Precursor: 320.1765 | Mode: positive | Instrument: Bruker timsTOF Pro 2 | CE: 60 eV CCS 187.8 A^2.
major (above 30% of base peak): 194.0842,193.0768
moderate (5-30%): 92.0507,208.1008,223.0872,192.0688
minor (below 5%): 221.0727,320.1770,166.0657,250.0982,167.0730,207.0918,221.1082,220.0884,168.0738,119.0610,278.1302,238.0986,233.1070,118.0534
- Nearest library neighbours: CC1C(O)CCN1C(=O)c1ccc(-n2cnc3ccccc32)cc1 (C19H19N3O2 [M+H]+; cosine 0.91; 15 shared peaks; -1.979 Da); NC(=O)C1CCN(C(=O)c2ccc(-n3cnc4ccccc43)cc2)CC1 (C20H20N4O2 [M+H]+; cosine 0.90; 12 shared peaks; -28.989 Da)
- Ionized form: [M+H]+
- State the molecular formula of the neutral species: C20H21N3O
- Formula, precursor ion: C20H22N3O+
- Exercise: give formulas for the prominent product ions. 194.0842 C13H10N2+, 193.0768 C13H9N2+, 92.0507 C6H6N+
- Index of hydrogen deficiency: 12
- Identify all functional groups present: amide, benzene ring, imidazole
- Deduced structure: c1(C(=O)N2CCCCCC2)ccc(-n2cnc3ccccc32)cc1
